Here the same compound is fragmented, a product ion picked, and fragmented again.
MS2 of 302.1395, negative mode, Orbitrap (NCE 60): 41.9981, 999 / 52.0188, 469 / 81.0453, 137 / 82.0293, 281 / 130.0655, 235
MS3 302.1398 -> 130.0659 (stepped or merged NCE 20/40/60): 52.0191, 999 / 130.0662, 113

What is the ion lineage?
C17H20NO4- -(C8H12O4)-> C9H8N-
1. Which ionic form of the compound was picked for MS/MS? [M-H]-
2. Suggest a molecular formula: C17H21NO4
3. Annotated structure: c1cccc2c1C(=O)OC(C(=O)NCC1(O)CCCCC1)C2
